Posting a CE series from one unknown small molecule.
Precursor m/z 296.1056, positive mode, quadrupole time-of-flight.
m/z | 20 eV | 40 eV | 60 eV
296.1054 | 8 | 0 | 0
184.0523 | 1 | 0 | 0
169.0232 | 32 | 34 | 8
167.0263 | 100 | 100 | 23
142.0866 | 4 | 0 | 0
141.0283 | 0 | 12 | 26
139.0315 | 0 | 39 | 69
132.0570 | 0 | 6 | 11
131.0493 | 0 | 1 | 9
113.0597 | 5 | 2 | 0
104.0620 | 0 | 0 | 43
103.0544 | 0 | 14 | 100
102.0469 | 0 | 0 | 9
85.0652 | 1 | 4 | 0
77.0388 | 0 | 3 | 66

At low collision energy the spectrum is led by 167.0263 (C9H8ClO+); at high energy, 103.0544 (C8H7+) takes over.
{"adduct": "[M+H]+", "fragments": "167.0263 C9H8ClO+, 139.0315 C8H8Cl+, 104.0620 C8H8+, 103.0544 C8H7+, 77.0388 C6H5+", "formula": "C15H18ClNO3", "smiles": "C1COc2c1cc(Cl)cc2CNC(=O)C1CCCOC1"}
